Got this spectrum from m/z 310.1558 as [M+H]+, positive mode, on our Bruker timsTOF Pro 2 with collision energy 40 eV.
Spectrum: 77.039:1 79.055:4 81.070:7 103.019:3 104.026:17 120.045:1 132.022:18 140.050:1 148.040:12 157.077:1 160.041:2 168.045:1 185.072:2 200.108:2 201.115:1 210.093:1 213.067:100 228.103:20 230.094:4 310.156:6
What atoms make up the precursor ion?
C18H20N3O2+
Which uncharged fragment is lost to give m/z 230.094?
C6H8
What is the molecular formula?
C18H19N3O2
Detected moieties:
amide, benzene ring, piperidine, pyrrolidine
Proposed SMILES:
N1(C(=O)c2ccc(-c3nc(C4CC4)no3)cc2)CC2CCC1C2
